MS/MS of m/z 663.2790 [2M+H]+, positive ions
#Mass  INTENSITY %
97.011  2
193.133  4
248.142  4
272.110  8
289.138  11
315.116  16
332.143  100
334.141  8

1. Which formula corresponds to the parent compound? C17H21N3O2S
2. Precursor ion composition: C34H43N6O4S2+
3. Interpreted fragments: 332.143 C17H22N3O2S+, 315.116 C17H19N2O2S+, 193.133 C11H17N2O+
4. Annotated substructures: amide, urea, benzene ring, thiophene
5. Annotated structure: CCCC(=O)Nc1cccc(CNC(=O)NCc2cccs2)c1
6. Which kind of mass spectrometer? Bruker timsTOF Pro 2
7. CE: 20 eV
8. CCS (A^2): 247.9
